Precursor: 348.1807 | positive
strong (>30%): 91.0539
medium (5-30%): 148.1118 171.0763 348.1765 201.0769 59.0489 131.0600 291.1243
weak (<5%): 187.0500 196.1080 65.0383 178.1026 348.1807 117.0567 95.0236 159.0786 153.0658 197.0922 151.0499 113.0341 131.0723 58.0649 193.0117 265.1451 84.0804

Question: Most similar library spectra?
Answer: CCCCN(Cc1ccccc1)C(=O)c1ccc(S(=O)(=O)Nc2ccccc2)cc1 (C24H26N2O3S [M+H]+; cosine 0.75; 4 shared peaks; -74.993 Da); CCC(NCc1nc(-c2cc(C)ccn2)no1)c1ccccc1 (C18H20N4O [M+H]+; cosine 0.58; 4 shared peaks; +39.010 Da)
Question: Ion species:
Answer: [M+H]+
Question: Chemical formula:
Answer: C20H21N5O
Question: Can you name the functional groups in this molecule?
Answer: urea, benzene ring, pyridine, pyrazole
Question: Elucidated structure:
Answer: O=C(NCc1ccnc(-n2cccn2)c1)N(Cc1ccccc1)C1CC1
Question: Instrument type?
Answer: Orbitrap ID-X
Question: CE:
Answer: stepped or merged NCE 20/30/60
